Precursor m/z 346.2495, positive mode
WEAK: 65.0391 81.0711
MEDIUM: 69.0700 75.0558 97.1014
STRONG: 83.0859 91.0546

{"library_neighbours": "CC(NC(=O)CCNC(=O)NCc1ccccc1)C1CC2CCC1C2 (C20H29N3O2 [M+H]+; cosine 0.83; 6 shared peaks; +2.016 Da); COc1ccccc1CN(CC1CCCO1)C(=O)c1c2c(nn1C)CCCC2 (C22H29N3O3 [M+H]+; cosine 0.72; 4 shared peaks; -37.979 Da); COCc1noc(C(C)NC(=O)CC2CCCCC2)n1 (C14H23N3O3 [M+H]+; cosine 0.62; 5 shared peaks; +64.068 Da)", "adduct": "[M+H]+", "neutral_mass": "345.2416", "formula": "C20H31N3O2", "precursor_ion": "C20H32N3O2+", "fragments": "97.1014 C7H13+, 91.0546 C7H7+, 83.0859 C6H11+, 75.0558 C2H7N2O+, 69.0700 C5H9+", "smiles": "CC(C)CC1(CNC(=O)CNC(=O)NCc2ccccc2)CCCC1", "instrument": "Bruker timsTOF Pro 2", "collision_energy": "60 eV", "ccs": "193.6"}
